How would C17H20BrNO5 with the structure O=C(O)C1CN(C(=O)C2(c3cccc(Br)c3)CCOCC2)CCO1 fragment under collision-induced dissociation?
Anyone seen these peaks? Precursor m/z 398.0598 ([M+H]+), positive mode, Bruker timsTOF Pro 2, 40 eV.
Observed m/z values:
> 130.0780 70 C10H10+
> 142.0782 54 C11H10+
> 168.9654 100 C7H6Br+
> 182.9806 41 C8H8Br+
> 194.9806 33 C9H8Br+
> 208.9960 42 C10H10Br+
> 220.9964 29 C11H10Br+
> 239.0072 64 C11H12BrO+
Collision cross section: 175.1
